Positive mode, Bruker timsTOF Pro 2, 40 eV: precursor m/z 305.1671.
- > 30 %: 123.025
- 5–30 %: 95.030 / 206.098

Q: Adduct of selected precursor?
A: [M+H]+
Q: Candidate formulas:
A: C9H20N8O4 (-3.0 ppm), C17H21FN2O2 (+3.7 ppm), C14H25ClF4 (+5.7 ppm); 27 CHNOPSFCl formulas within 10 ppm
Q: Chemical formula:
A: C17H21FN2O2
Q: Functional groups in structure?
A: amide; benzene ring; piperidine; aryl fluoride
Q: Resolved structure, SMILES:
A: O=C(NCC1CC1)C1CCCN(C(=O)c2cccc(F)c2)C1
